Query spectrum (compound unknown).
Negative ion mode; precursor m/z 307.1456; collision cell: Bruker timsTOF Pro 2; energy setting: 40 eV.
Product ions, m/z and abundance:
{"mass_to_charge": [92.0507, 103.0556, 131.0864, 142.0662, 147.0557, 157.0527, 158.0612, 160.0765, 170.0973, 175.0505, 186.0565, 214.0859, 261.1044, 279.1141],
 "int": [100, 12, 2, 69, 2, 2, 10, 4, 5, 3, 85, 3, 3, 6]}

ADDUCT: [M-H]-
NEUTRAL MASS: 308.1525
FORMULA: C19H20N2O2
GROUPS: amide, benzene ring
NAME: 2-[(4-cyclobutylphenyl)formamido]-N-phenylacetamide
SMILES: O=C(CNC(=O)c1ccc(C2CCC2)cc1)Nc1ccccc1
